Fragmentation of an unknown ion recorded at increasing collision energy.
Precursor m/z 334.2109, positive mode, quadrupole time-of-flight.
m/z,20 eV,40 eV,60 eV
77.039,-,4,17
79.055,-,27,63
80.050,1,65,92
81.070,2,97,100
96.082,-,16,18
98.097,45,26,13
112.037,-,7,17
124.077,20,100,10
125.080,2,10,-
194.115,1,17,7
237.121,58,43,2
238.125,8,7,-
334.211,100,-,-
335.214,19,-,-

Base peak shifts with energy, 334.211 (C16H27F3N3O+) first, then 81.070 (C6H9+) at the top of the ramp.
adduct: [M+H]+
formula: C16H26F3N3O
name: N-{2-[1-(2,2,2-trifluoroethyl)piperidin-4-yl]ethyl}-2-azabicyclo[2.2.1]heptane-2-carboxamide
smiles: O=C(NCCC1CCN(CC(F)(F)F)CC1)N1CC2CCC1C2
